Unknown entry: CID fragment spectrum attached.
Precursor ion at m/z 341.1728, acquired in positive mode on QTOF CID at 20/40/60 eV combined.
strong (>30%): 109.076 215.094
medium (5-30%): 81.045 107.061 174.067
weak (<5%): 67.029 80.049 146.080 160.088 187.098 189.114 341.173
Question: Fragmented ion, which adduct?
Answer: [M+H]+
Question: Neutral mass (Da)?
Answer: 340.1648
Question: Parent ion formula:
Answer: C17H21N6O2+
Question: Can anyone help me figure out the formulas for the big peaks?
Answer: 215.094 C11H11N4O+; 189.114 C10H13N4+; 109.076 C6H9N2+; 107.061 C6H7N2+; 81.045 C4H5N2+
Question: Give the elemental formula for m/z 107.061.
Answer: C6H7N2+
Question: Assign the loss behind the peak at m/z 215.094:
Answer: C6H10N2O
Question: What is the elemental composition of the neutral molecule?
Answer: C17H20N6O2
Question: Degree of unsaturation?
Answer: 11
Question: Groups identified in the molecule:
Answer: ester, pyrazole, pyrimidine
Question: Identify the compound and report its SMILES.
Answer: Cc1cc(C)nc(-n2cc(C(=O)OCCCn3cccn3)c(C)n2)n1
